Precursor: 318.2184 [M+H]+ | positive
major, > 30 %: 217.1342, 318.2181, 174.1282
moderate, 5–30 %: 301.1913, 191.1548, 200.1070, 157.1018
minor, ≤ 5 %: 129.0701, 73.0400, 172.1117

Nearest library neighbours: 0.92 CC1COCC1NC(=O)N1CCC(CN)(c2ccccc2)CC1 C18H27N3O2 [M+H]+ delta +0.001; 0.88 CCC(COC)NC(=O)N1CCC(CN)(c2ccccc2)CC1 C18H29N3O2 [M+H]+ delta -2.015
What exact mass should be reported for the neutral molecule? 317.2103
From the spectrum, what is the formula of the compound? C18H27N3O2
What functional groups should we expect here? primary amine, urea, benzene ring, piperidine
Please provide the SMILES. NCC1(c2ccccc2)CCN(C(=O)NC2CCCOC2)CC1
Instrument: Bruker timsTOF Pro 2
CE: 20 eV
Collision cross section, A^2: 178.3
